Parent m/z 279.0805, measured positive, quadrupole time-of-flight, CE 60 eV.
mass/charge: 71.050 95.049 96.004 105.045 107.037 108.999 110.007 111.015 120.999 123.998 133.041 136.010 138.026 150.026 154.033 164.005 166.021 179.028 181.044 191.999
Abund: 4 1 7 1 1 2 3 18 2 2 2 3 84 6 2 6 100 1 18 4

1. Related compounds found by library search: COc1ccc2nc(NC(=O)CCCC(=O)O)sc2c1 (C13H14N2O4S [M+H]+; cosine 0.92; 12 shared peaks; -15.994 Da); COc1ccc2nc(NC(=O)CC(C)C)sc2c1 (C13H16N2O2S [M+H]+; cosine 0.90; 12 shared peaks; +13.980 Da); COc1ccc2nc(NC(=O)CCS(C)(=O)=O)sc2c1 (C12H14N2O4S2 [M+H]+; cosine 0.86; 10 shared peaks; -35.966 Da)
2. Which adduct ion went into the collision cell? [M+H]+
3. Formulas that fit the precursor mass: C13H14N2O3S (+2.6 ppm), C7H17Cl2FN4O2 (+7.1 ppm), C7H14ClF3N4O2 (-9.0 ppm); 42 CHNOPSFCl formulas within 10 ppm
4. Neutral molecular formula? C13H14N2O3S
5. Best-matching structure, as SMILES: COc1ccc2nc(NC(=O)C3CCCO3)sc2c1
